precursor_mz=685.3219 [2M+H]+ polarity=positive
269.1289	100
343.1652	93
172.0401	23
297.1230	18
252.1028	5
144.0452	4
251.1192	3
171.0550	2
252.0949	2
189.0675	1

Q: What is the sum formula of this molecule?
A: C19H22N2O4
Q: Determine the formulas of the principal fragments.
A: 343.1652 C19H23N2O4+; 297.1230 C17H17N2O3+; 269.1289 C16H17N2O2+; 252.1028 C16H14NO2+; 172.0401 C10H6NO2+
Q: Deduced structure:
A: C1CCCC(NC(=O)c2cc3ccccc3c(=O)[nH]2)(C(=O)OCC)C1
Q: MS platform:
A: Bruker timsTOF Pro 2
Q: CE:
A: 20/40/60 eV combined
Q: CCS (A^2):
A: 253.5
